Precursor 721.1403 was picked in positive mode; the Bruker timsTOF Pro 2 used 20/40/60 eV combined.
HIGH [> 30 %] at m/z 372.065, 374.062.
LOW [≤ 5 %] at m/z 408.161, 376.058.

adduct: [2M+Na]+
neutral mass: 349.0751
formula: C14H20ClNO5S
